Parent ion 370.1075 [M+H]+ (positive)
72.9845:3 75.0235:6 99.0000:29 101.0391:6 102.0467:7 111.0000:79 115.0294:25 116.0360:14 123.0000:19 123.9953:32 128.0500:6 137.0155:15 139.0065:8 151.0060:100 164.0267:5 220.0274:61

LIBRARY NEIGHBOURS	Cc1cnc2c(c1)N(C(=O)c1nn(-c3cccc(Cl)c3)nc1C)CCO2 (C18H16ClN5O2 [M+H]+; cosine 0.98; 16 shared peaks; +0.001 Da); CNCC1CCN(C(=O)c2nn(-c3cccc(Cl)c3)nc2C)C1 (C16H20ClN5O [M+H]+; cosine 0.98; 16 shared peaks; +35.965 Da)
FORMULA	C18H16ClN5O2
SMILES	Cc1nn(-c2cccc(Cl)c2)nc1C(=O)N1CC(C)Oc2ncccc21
INSTRUMENT	Bruker timsTOF Pro 2
COLLISION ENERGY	60 eV
CCS	190.0
